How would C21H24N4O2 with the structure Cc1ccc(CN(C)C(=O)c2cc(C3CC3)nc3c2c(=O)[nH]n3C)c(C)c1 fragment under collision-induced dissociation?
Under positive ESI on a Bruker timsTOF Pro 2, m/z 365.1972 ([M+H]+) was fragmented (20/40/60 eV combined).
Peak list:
strong (>30%): 119.0866 [C9H11+]
medium (5-30%): 91.0552 [C7H7+] 247.1197 [C12H15N4O2+] 365.1983 [C21H25N4O2+]
weak (<5%): 104.0627 [C8H8+] 117.0708 [C9H9+] 175.0749
Collision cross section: 189.6
